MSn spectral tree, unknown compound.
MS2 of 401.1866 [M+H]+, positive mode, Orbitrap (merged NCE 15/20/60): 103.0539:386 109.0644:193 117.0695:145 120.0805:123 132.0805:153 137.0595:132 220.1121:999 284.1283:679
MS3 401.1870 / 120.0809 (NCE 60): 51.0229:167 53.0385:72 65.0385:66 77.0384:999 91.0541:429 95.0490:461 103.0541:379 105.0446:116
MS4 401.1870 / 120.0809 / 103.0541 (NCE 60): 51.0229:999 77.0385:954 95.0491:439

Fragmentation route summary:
C25H25N2O3+, minus C17H15NO3 gives C8H10N+, minus H3N gives C8H7+
Q: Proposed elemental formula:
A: C25H24N2O3
Q: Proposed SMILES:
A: COc1ccc(OCC(=O)NCC(c2ccccc2)c2c[nH]c3ccccc23)cc1
